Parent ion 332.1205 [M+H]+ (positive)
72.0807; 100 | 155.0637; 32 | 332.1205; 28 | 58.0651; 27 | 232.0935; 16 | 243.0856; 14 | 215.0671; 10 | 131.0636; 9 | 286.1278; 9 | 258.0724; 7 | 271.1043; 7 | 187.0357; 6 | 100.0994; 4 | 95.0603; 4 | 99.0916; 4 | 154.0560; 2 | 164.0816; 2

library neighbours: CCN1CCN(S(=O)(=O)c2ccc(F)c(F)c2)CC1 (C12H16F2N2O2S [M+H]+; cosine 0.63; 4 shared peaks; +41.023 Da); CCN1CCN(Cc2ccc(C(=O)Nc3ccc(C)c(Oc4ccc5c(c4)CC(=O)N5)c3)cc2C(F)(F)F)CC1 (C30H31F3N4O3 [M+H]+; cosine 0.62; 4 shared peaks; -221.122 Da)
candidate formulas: C12H21N5O2S2 (-1.3 ppm), C22H18ClN (+1.3 ppm), C12H18F5N3S (-2.8 ppm), C10H22ClN3O7 (-4.2 ppm); 31 CHNOPSFCl formulas within 5 ppm
formula: C12H21N5O2S2
fragments: 232.0935 C9H18N3S2+; 155.0637 C7H11N2S+; 58.0651 C3H8N+
smiles: CNC(=C[N+](=O)[O-])NCCSCc1csc(CN(C)C)n1
name: Axid Ar
instrument: Orbitrap ID-X
collision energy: 20% (normalized)
